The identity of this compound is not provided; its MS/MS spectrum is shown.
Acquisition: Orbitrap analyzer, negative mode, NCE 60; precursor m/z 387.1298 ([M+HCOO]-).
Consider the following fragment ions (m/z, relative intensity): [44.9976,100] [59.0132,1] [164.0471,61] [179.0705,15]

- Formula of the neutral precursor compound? C16H22O8
- Which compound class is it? Organooxygen compounds
- Structure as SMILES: CCC(=O)c1ccc(OC2OC(CO)C(O)C(O)C2O)c(OC)c1
- Annotated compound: Praeroside
